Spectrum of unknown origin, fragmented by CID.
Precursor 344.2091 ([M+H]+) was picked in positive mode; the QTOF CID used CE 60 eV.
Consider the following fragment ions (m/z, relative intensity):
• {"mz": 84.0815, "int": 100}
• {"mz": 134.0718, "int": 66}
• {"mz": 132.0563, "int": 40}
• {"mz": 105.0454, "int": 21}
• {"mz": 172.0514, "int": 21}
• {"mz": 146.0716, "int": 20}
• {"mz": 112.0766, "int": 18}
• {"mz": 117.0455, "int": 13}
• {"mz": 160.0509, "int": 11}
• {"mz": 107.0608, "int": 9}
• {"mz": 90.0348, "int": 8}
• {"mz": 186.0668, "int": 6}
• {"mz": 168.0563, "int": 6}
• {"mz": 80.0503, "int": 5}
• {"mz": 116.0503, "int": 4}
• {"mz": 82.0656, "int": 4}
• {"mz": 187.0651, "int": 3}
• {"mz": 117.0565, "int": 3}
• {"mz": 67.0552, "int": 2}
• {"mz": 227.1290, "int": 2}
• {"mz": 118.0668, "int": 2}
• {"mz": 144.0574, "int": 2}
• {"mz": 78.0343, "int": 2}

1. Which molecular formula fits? C18H25N5O2
2. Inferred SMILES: CC(C)CNC(=O)N1CCCC(C(=O)Nc2ccc3c[nH]nc3c2)C1
